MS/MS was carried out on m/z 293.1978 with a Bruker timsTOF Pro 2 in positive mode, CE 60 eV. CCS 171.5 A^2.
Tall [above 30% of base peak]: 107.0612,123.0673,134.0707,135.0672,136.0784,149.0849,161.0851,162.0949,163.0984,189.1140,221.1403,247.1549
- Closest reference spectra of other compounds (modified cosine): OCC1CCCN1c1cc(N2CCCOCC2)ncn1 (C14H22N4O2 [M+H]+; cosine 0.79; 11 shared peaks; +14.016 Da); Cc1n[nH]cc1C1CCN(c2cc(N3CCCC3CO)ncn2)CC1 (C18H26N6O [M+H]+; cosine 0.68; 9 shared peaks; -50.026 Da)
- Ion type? [M+H]+
- How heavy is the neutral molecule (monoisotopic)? 292.1899
- Possible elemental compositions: C15H24N4O2 (+2.0 ppm), C14H29ClN2O2 (-4.2 ppm), C14H28O6 (+6.6 ppm), C12H28N4O2S (-9.5 ppm); 10 CHNOPSFCl formulas within 10 ppm
- Formula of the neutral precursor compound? C15H24N4O2
- Note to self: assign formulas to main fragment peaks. 247.1549 C13H19N4O+; 221.1403 C11H17N4O+; 189.1140 C10H13N4+; 163.0984 C8H11N4+; 149.0849 C7H9N4+; 135.0672 C6H7N4+; 134.0707 C7H8N3+; 123.0673 C5H7N4+
- What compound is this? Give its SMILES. n1cnc(N2CCCOC(C)C2)cc1N1CCCC1CO
